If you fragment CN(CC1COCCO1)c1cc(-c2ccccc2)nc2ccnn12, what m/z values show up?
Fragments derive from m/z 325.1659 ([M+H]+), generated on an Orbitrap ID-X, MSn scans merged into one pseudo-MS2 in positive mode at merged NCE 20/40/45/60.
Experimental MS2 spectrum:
  56.049 5
  103.054 7
  104.049 10
  115.054 9
  127.042 29
  128.049 10
  142.065 53
  146.060 4
  151.050 3
  170.071 3
  196.087 15
  210.103 10
  223.098 3
  225.114 100
  237.114 29
  325.166 11
